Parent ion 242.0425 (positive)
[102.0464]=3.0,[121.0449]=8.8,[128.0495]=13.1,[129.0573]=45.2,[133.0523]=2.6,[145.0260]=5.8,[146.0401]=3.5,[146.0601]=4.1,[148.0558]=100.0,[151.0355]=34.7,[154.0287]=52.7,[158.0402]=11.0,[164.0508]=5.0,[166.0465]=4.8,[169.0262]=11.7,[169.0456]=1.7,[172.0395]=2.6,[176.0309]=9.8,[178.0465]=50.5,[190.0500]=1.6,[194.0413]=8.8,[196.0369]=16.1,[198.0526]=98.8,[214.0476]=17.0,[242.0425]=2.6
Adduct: [M+H]+
Candidate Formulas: C7H12ClNO6 (-0.4 ppm), C11H6F3NO2 (+0.7 ppm), C7H16NO2PS2 (-3.3 ppm), C14H8FNS (-3.8 ppm), C8H7F4NO3 (-4.1 ppm); 11 CHNOPSFCl formulas within 5 ppm
Formula: C11H6F3NO2
Fragments: 198.0526 C10H7F3N+, 178.0465 C10H6F2N+, 154.0287 C10H4NO+
Smiles: O=C(O)c1cnc2ccccc2c1C(F)(F)F
Instrument: Orbitrap ID-X
Collision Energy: 60% (normalized)
